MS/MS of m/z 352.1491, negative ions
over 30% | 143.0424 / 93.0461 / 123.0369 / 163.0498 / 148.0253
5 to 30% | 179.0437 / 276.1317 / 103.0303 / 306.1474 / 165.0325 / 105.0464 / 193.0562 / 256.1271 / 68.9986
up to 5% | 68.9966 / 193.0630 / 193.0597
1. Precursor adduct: [M+HCOO]-
2. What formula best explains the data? C13H20F3N3O2
3. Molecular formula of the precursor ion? C14H21F3N3O4-
4. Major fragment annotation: 163.0498 C6H6F3N2-, 143.0424 C6H5F2N2-, 93.0461 C5H5N2-
5. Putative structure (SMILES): CCC(C)(C)NC(=O)Cn1cc(CCO)c(C(F)(F)F)n1
6. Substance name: 2-[4-(2-hydroxyethyl)-3-(trifluoromethyl)-1H-pyrazol-1-yl]-N-(2-methylbutan-2-yl)acetamide
7. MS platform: Bruker timsTOF Pro 2
8. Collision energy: 40 eV
9. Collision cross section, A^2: 173.5
